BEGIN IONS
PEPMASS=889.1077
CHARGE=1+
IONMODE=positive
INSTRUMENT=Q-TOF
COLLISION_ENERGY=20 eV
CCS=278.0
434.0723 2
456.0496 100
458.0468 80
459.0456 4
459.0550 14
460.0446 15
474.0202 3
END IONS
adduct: [2M+Na]+
neutral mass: 433.0596
formula: C20H17Cl2N3O4
precursor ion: C40H34Cl4N6NaO8+
